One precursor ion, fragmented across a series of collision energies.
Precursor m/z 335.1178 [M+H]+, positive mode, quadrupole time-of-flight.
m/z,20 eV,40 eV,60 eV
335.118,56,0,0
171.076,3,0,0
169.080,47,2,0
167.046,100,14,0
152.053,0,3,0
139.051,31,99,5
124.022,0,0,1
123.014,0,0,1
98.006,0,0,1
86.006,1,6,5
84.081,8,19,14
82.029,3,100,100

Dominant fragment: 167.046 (C7H7N2O3+) at low energy, 82.029 (C4H4NO+) at high energy.
1. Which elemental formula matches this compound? C15H18N4O3S
2. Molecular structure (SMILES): Cn1c(=O)ccn(CC(=O)N2CCCCC2c2nccs2)c1=O
